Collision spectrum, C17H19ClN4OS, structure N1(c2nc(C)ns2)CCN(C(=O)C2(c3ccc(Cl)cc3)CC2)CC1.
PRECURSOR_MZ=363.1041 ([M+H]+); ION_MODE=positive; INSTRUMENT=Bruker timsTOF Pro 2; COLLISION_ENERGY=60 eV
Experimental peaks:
• (89.039,2)
• (115.055,80)
• (116.062,100)
• (149.016,3)
• (151.031,11)
CCS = 180.2
